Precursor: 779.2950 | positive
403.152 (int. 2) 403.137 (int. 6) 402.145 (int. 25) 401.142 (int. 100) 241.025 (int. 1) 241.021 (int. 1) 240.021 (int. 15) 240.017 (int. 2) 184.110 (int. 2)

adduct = [2M+Na]+
formula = C21H22N4OS
precursor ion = C42H44N8NaO2S2+
smiles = Cc1cccc(C2CCCN2C(=O)NCc2nnc(-c3ccccc3)s2)c1
instrument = Bruker timsTOF Pro 2
collision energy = 60 eV
ccs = 274.1
